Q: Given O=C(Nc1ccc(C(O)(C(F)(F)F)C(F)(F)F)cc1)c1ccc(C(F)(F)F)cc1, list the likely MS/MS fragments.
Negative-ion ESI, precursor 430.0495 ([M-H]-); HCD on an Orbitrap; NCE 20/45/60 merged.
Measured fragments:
above 30% of base peak: 145.0266 [C7H4F3-] 360.0448 430.0478 [C17H9F9NO2-]. 5-30%: 68.9952 [CF3-] 189.0160 214.0113 264.0629 284.0138. below 5%: 41.9980 [CNO-] 164.0147 241.0081 263.0544 310.0480 320.0307.
